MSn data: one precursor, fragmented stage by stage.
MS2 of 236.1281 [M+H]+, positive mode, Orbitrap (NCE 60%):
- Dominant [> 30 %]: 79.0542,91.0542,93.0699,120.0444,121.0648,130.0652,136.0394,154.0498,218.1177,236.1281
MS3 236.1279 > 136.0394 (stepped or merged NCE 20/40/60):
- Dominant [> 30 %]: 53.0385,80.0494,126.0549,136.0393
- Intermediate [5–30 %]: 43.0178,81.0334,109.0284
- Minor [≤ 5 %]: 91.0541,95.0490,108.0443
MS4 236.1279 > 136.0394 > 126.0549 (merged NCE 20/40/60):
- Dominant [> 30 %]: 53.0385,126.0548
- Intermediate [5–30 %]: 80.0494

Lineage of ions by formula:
C13H18NO3+ -(C6H12O)-> C7H6NO2+
Question: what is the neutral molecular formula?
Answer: C13H17NO3
Question: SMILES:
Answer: CC(C)C1CCc2[nH]c(=O)c(C(=O)O)cc2C1
